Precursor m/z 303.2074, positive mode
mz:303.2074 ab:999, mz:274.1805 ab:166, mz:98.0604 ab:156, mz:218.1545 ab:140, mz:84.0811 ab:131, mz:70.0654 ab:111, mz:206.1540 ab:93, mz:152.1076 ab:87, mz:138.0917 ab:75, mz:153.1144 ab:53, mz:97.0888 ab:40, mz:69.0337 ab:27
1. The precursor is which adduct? [M+H]+
2. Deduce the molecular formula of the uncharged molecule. C18H26N2O2
3. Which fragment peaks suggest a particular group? 84.0811 = tetrahydropyridinium (piperidine type); 70.0654 = pyrrolinium (proline/pyrrolidine immonium)
4. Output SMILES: c1cc(C)c(C)cc1OC1CCN(C(=O)C2CCNC2)CC1
5. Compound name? 4-(3,4-dimethylphenoxy)-1-(pyrrolidine-3-carbonyl)piperidine
6. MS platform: Bruker timsTOF Pro 2
7. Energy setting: 20/40/60 eV combined
8. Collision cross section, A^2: 186.1
